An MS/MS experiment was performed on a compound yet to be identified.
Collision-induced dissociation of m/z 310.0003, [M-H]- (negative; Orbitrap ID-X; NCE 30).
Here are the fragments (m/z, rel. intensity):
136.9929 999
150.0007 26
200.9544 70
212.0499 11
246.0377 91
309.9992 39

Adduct [M-H]- -> M = 310.0003 + 1.0073 = 311.0076 Da
Candidates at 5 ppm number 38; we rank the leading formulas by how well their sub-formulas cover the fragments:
C13H10FNO3S2 -3.3 ppm, 100%
C6H13ClF2N3O3PS +1.3 ppm, 92%
C10H12Cl2FN3OS +4.4 ppm, 92%
Peak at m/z 246.0377: consistent with C13H9FNOS- from C13H10FNO3S2, impossible for C10H12Cl2FN3OS.
Most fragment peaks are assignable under C13H10FNO3S2, so it is kept (-3.3 ppm, RDBE 9).
Observed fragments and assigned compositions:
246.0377 C13H9FNOS-, loss of sulfur dioxide (O2S)
200.9544 C6H3NO3S2-, loss of C7H6F
136.9929 C6H3NOS-, loss of C7H6FO2S
Putative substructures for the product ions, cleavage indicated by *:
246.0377 *CC(=O)c1sccc1N(*)Cc1cccc(F)c1
200.9544 *N1c2ccsc2C(=O)CS1(=O)=O
In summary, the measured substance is O=C1CS(=O)(=O)N(Cc2cccc(F)c2)c2ccsc21, of composition C13H10FNO3S2.
